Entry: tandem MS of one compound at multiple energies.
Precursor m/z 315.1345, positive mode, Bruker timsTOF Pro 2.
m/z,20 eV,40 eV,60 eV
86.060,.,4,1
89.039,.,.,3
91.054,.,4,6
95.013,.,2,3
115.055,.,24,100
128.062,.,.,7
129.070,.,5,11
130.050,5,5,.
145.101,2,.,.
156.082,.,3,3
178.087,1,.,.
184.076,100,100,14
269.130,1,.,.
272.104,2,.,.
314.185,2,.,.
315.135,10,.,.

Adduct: [M+H]+
Formula: C17H18N2O4
Smiles: Cn1c(C(=O)N2CCOC(C(=O)O)C2)ccc1-c1ccccc1
Name: 4-(1-methyl-5-phenyl-1H-pyrrole-2-carbonyl)morpholine-2-carboxylic acid
